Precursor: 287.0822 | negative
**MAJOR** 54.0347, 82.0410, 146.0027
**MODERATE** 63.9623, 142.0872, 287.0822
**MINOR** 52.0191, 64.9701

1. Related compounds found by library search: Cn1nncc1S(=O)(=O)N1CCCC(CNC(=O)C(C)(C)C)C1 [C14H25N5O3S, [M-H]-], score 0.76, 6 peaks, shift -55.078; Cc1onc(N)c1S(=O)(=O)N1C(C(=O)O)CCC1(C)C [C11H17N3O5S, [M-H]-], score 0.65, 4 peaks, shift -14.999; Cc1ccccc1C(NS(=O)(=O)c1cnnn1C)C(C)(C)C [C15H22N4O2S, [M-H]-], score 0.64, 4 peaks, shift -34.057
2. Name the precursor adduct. [M-H]-
3. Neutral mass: 288.0892
4. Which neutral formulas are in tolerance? C10H13F5N2O2 (-0.8 ppm), C10H16N4O4S (+0.9 ppm), C11H17F4O2P (-2.6 ppm), C8H21N2O5PS (-4.9 ppm); 25 CHNOPSFCl formulas within 5 ppm
5. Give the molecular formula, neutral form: C10H16N4O4S
6. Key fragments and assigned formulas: 146.0027 C3H4N3O2S-; 142.0872 C7H12NO2-; 82.0410 C3H4N3-; 63.9623 O2S-; 54.0347 C3H4N-
7. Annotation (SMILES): Cn1nncc1S(=O)(=O)N1CCC(C)(C)C1C(=O)O
8. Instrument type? Orbitrap ID-X, MSn scans merged into one pseudo-MS2
9. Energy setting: NCE 20/30/40/60 merged
